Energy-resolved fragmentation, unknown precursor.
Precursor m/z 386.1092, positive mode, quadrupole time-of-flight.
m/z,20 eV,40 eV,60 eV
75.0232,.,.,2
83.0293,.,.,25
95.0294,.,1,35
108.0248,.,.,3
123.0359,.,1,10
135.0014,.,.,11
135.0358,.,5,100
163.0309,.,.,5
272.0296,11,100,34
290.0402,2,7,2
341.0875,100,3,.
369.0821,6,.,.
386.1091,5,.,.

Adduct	[M+H]+
Fragments	341.0875 C17H14FN4OS+, 272.0296 C13H7FN3OS+, 135.0014 C6H3N2S+, 95.0294 C6H4F+
Formula	C18H16FN5O2S
Smiles	NC(=O)C1CCCN1C(=O)c1nc(-c2cccs2)n(-c2ccc(F)cc2)n1
Name	1-[1-(4-fluorophenyl)-5-(thiophen-2-yl)-1H-1,2,4-triazole-3-carbonyl]pyrrolidine-2-carboxamide
